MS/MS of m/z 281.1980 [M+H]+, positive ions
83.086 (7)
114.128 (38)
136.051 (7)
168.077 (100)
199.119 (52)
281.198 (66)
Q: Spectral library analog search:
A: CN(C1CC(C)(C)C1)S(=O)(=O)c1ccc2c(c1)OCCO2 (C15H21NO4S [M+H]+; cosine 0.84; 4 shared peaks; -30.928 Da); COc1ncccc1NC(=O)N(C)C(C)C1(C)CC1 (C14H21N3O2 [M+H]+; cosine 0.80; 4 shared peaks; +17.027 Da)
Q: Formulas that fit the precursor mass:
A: C14H24N4O2 (+2.8 ppm), C9H25ClN8 (+5.9 ppm), C11H28N4O2S (-9.2 ppm); 7 CHNOPSFCl formulas within 10 ppm
Q: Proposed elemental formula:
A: C14H24N4O2
Q: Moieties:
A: methoxy, urea, pyrazole
Q: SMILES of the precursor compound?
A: C1(C)(C(C)N(C)C(=O)Nc2cnn(CCOC)c2)CC1
Q: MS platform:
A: Bruker timsTOF Pro 2
Q: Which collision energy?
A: 20 eV
Q: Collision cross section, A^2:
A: 173.4
